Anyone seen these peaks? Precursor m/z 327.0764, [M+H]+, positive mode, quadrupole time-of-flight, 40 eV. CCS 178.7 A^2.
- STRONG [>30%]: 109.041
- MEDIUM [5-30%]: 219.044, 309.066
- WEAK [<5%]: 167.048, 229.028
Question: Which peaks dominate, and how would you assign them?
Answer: 309.066 C15H10ClN6+, 219.044 C10H8ClN4+
Question: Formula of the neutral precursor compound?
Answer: C15H11ClN6O
Question: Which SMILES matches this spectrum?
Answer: N(C(=O)c1cc(C)n[nH]1)c1ccn(-c2ccc(C#N)cc2Cl)n1
